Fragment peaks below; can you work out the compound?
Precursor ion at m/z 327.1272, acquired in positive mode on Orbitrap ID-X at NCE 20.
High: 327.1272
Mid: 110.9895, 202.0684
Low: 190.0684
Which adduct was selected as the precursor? [M+H]+. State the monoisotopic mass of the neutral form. 326.1201. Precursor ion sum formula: C17H19N4OS+. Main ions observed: 110.9895 C5H3OS+. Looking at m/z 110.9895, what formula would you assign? C5H3OS+. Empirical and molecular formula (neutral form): C17H18N4OS. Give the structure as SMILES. CCn1c(C2CCN(C(=O)c3ccsc3)C2)nc2cccnc21. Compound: 3-{3-ETHYL-3H-IMIDAZO[4,5-B]PYRIDIN-2-YL}-1-(THIOPHENE-3-CARBONYL)PYRROLIDINE.
